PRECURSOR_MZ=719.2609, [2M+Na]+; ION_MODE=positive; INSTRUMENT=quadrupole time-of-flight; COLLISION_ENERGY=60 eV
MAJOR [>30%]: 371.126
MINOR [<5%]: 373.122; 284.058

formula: C17H21ClN4O2
precursor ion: C34H42Cl2N8NaO4+
